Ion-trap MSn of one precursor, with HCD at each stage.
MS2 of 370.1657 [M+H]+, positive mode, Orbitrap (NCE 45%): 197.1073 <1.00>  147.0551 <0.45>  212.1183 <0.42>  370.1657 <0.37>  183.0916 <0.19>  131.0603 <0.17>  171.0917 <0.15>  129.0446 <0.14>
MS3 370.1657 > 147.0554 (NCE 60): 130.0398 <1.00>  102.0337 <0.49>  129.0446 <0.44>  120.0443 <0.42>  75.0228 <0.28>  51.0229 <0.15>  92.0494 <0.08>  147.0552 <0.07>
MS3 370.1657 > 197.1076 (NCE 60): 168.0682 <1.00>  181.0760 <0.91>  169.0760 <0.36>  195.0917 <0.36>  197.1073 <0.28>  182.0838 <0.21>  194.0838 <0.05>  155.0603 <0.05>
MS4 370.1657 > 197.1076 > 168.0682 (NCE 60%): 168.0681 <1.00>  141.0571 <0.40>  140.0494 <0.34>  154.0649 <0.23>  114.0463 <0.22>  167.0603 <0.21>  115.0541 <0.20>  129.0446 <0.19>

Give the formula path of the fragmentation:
C22H20N5O+ -(C9H7N3O)-> C13H13N2+ -(C2H5)-> C11H8N2+
- Write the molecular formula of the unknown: C22H19N5O
- Please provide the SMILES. O=C(c1cnc2ccccc2n1)N1CCC(c2ccc3cccnc3n2)CC1
